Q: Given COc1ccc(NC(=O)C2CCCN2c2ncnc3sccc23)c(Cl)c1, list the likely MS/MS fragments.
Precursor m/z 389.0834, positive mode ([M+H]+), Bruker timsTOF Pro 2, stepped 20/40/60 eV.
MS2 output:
135.002 (2, C6H3N2S+), 136.009 (5, C6H4N2S+), 150.025 (13), 164.029 (2), 175.033 (3, C9H7N2S+), 176.029 (15, C8H6N3S+), 177.036 (20), 204.060 (33), 232.055 (5, C11H10N3OS+), 389.085 (100, C18H18ClN4O2S+)
